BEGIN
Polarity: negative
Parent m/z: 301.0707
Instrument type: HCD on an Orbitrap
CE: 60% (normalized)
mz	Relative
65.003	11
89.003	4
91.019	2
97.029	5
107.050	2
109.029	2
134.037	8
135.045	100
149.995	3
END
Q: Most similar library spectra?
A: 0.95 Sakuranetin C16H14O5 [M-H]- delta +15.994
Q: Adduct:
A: [M-H]-
Q: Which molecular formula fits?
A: C16H14O6
Q: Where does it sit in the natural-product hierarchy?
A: Shikimates and Phenylpropanoids; Flavonoids; Flavanones
Q: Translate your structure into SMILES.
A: COc1cc(O)c2c(c1)OC(c1cc(O)cc(O)c1)CC2=O
Q: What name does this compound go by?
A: Blumeatin
